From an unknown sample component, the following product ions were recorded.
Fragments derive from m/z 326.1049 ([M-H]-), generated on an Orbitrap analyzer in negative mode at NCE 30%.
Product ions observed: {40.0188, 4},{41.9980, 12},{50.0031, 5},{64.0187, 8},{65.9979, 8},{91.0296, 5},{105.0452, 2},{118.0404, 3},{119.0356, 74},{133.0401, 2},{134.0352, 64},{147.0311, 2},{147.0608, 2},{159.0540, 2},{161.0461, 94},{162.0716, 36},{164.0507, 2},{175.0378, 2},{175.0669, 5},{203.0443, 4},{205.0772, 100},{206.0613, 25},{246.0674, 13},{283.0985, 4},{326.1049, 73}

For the [M-H]- case the neutral comes to 326.1049 + 1.0073 = 327.1122 Da.
Mass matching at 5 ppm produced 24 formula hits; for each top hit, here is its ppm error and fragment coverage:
C19H13N5O +0.5 ppm, 59%
C11H17N7O3S +2.5 ppm, 82%
C16H14FN5O2 -3.0 ppm, 100%
C9H19F5N3O2P -4.1 ppm, 63%
Fragments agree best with C16H14FN5O2, which has 12 rings plus double bonds and a -3.0 ppm error.
Can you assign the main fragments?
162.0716 C10H9FN-, loss of C6H4N4O2
161.0461 C7H5N4O-, loss of C9H8FNO
134.0352 C6H4N3O-, loss of C10H9FN2O
119.0356 C5H3N4-, loss of C11H10FNO2
41.9980 CNO-, loss of C15H13FN4O; cyanate
Portions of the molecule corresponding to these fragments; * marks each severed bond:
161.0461 *Cc1nnc(-c2cnccn2)o1
Top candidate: N-[1-(4-FLUOROPHENYL)ETHYL]-2-[5-(PYRAZIN-2-YL)-1,3,4-OXADIAZOL-2-YL]ACETAMIDE, C16H14FN5O2, SMILES CC(NC(=O)Cc1nnc(-c2cnccn2)o1)c1ccc(F)cc1
